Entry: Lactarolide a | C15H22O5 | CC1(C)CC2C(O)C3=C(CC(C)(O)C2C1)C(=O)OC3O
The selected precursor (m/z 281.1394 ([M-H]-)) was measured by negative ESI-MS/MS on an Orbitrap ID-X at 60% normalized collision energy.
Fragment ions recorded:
```
> m/z: 41.003; i: 4
> m/z: 57.034; i: 10
> m/z: 67.019; i: 4
> m/z: 69.034; i: 100
> m/z: 147.045; i: 5
> m/z: 149.097; i: 4
> m/z: 151.112; i: 5
> m/z: 163.113; i: 4
> m/z: 175.112; i: 6
> m/z: 177.128; i: 7
> m/z: 201.128; i: 10
> m/z: 219.138; i: 5
```
